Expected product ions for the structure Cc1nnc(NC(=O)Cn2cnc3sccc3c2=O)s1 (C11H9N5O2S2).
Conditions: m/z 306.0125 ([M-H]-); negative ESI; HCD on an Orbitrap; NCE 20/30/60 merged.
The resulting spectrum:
strong (>30%): 114.0126 150.9965 233.0132 306.0118
medium (5-30%): 57.9752 165.0121 190.9913
weak (<5%): 41.0141 41.9981 72.9860
